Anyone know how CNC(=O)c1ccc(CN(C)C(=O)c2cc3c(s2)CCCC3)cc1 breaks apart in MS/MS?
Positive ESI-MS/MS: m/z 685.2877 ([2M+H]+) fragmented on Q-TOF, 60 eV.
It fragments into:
MAJOR (above 30% of base peak) | 148.0762 [C9H10NO+] / 165.0374 [C9H9OS+]
MODERATE (5-30%) | 120.0810 [C8H10N+] / 166.0897 / 178.0690 [C10H12NS+] / 286.1262 [C17H20NOS+]
MINOR (below 5%) | 131.0867 / 259.1812
Collision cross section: 256.4
